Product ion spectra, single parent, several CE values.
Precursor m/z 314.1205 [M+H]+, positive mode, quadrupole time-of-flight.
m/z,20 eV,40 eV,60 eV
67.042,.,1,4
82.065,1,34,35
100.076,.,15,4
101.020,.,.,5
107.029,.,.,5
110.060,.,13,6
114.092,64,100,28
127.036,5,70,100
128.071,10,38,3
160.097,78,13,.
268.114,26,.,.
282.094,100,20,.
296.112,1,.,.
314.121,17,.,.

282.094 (C14H14F2NO3+) rules the low-energy spectrum, and 127.036 (C7H5F2+) rules the high-energy one.
What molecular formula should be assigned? C15H17F2NO4
SMILES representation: COCC1(C(=O)O)CCCN1C(=O)Cc1c(F)cccc1F
